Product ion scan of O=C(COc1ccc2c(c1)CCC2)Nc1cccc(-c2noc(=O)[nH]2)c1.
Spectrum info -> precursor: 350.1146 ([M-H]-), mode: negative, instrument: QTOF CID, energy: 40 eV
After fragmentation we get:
118.030 3
131.049 34
132.057 6
133.066 100
134.025 27
145.040 3
158.036 2
172.051 43
173.036 11
173.060 3
174.043 6
175.039 33
216.041 41
248.119 16
249.103 95
306.125 2
307.108 28
350.115 6
CCS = 196.7
